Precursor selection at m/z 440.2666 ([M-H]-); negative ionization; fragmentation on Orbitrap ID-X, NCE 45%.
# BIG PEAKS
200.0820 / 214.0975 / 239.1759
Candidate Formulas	C24H35N5O3 (-0.3 ppm), C16H37ClFN9O2 (-0.9 ppm), C19H38F3N5OS (-2.4 ppm), C21H41F2NO4S (+3.3 ppm), C20H43NO7S (-4.9 ppm); 28 CHNOPSFCl formulas within 5 ppm
Formula	C24H35N5O3
Fragments	239.1759 C13H23N2O2-, 200.0820 C11H10N3O-
Rdbe	10
Smiles	CC(C)CN(C(=O)C1CN(Cc2nc3ccccc3c(=O)[nH]2)CCO1)C1CCN(C)CC1
